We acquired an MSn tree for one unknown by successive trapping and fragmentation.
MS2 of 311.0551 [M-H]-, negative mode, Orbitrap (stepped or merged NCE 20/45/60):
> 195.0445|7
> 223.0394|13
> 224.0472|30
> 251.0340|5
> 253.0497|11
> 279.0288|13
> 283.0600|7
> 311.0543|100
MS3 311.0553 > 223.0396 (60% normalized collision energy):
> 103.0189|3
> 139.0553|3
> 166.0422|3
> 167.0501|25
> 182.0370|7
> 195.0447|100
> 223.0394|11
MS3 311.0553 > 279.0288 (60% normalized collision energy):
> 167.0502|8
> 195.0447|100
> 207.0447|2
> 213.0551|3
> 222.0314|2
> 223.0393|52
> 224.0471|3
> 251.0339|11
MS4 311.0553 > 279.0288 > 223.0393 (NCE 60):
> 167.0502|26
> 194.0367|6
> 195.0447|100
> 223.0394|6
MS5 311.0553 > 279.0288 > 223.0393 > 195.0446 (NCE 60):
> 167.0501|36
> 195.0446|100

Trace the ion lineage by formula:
C17H11O6- -(C3H4O3)-> C14H7O3-
C17H11O6- -(CH4O)-> C16H7O5- -(C2O2)-> C14H7O3- -(CO)-> C13H7O2-
What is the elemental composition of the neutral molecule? C17H12O6
Biosynthetic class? Polyketides > Polycyclic aromatic polyketides
Any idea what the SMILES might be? Oc1cccc2c1C(=O)c1c(cc(O)c(C(=O)OC)c1C)C2=O
So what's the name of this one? aloesaponarin I
